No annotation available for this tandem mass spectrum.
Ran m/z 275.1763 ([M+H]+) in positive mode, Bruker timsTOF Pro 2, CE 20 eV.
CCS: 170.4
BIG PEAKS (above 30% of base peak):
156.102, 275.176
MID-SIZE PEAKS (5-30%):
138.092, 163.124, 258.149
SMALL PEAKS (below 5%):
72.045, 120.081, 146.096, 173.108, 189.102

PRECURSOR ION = C16H23N2O2+
FORMULA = C16H22N2O2
GROUPS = amide, alcohol, secondary amine, benzene ring, piperazine
SMILES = O=C(C(O)C1CCC1)N1CCNC(c2ccccc2)C1
